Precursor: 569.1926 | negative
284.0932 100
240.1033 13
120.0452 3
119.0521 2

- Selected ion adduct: [2M-H]-
- Molecular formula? C16H15NO4
- MS2 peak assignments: 284.0932 C16H14NO4-, 240.1033 C15H14NO2-
- How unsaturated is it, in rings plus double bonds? 10
- SMILES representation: COc1ccc(CNC(=O)c2ccccc2)cc1C(=O)O
- MS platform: Bruker timsTOF Pro 2
- Energy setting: 20 eV
- CCS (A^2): 225.8
